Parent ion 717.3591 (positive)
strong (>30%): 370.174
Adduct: [2M+Na]+
Formula: C18H25N3O4
Fragments: 370.174 C18H25N3NaO4+
Instrument: Bruker timsTOF Pro 2
Collision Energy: 20 eV
Ccs: 267.5
